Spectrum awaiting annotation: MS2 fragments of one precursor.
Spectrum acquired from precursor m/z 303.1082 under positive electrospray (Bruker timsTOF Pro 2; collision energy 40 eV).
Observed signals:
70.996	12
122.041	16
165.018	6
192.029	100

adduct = [M+H]+
formula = C15H15FN4S
smiles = c1cnn(CCNCc2csc(-c3ccc(F)cc3)n2)c1
